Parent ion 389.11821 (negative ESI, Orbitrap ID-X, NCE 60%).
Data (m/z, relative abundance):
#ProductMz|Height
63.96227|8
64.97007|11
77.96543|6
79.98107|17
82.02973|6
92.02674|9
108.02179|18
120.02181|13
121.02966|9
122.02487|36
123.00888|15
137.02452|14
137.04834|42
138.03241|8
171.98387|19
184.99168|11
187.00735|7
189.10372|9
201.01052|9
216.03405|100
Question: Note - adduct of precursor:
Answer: [M-H]-
Question: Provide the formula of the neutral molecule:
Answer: C19H22N2O5S
Question: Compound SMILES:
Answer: COc1ccc(OC)c(S(=O)(=O)NCC2CC(=O)N(c3ccccc3)C2)c1
